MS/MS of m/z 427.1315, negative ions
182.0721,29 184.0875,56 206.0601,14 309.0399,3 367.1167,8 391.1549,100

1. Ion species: [M+Cl]-
2. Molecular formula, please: C25H20N4O
3. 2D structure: Cc1ncc(NC(=O)NC2c3ccccc3-c3ccccc32)c(-c2ccccc2)n1
4. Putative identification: TrkA-IN-1
5. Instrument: Orbitrap ID-X
6. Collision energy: NCE 15/20/60 merged
